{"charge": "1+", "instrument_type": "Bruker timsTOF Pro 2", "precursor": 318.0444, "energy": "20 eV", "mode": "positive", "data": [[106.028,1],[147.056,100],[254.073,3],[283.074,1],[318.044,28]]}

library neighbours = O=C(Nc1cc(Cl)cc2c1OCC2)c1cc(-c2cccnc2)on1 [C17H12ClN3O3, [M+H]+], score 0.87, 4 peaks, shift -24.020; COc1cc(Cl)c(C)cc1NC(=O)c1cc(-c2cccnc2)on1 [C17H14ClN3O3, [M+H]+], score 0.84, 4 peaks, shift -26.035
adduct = [M+H]+
candidate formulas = C12H12FNO6S (+0.6 ppm), C15H9ClFN3O2 (+1.2 ppm), C8H6ClF2N9O (+6.1 ppm); 66 CHNOPSFCl formulas within 10 ppm
formula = C15H9ClFN3O2
precursor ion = C15H10ClFN3O2+
fragments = 254.073 C14H9FN3O+; 147.056 C8H7N2O+
smiles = O=C(Nc1ccc(F)c(Cl)c1)c1cc(-c2cccnc2)on1
